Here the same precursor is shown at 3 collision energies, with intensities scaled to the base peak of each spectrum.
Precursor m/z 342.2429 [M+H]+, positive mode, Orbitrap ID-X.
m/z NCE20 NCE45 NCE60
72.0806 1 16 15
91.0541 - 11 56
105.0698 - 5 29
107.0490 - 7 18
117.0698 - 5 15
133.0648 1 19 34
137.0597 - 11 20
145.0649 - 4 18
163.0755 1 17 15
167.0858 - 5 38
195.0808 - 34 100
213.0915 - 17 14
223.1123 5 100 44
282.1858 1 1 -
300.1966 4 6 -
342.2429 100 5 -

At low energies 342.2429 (C22H32NO2+) dominates the spectrum; 195.0808 (C14H11O+) does so at high energies.
Fragments	223.1123 C16H15O+, 213.0915 C14H13O2+, 195.0808 C14H11O+, 167.0858 C13H11+, 163.0755 C10H11O2+, 145.0649 C10H9O+, 137.0597 C8H9O2+, 133.0648 C9H9O+
Formula	C22H31NO2
Smiles	CC(C)N(CCC(c1ccccc1)c1cc(CO)ccc1O)C(C)C
Name	Desfesoterodine
